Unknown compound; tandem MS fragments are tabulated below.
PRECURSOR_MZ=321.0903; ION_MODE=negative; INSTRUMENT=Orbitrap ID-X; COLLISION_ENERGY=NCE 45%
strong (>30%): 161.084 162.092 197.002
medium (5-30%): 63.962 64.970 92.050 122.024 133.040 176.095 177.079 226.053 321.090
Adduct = [M-H]-
Formula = C15H18N2O4S
Smiles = CCCC(=O)Nc1ccc(S(=O)(=O)NCc2ccco2)cc1
